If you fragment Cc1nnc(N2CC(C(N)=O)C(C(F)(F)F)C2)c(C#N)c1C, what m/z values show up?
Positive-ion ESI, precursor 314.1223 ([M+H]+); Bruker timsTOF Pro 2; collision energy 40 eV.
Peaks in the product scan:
'121.026': 5, '149.083': 13, '161.083': 20, '209.082': 6, '229.089': 23, '249.095': 25, '252.074': 7, '257.084': 10, '269.101': 30, '277.090': 13, '279.086': 100, '297.096': 98
